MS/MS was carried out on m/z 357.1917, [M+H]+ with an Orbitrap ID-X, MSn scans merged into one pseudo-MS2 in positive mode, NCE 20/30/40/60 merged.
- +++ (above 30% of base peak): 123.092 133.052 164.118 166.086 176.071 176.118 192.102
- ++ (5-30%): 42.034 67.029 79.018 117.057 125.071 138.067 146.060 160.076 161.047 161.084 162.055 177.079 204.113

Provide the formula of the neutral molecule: C19H24N4O3. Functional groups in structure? lactam; methoxy; benzene ring; pyrimidine. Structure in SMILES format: COc1cc(OC)cc(N2CCC(N(C)c3nc(C)cc(C)n3)C2=O)c1. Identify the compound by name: 1-(3,5-dimethoxyphenyl)-3-[(4,6-dimethylpyrimidin-2-yl)(methyl)amino]pyrrolidin-2-one.
